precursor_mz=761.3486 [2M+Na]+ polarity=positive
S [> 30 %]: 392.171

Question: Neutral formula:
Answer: C19H23N5O3
Question: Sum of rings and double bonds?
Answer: 11
Question: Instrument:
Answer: Bruker timsTOF Pro 2
Question: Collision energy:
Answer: 20 eV
Question: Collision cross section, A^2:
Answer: 276.2
